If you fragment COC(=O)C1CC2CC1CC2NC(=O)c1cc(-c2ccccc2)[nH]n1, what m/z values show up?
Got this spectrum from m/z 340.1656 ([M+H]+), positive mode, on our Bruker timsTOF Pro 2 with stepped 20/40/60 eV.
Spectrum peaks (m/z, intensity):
171.056 = 1.00 = C10H7N2O+; 308.140 = 0.39 = C18H18N3O2+; 340.166 = 0.32 = C19H22N3O3+; 116.050 = 0.15 = C8H6N+; 115.055 = 0.08 = C9H7+; 87.044 = 0.07 = C4H7O2+
170.072 = 0.06 = C10H8N3+; 93.070 = 0.05 = C7H9+; 77.039 = 0.04 = C6H5+; 91.054 = 0.03 = C7H7+; 139.076 = 0.03 = C8H11O2+; 182.061 = 0.03
121.065 = 0.03 = C8H9O+; 188.082 = 0.03 = C10H10N3O+; 154.066 = 0.02; 280.144 = 0.02 = C17H18N3O+
CCS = 181.9
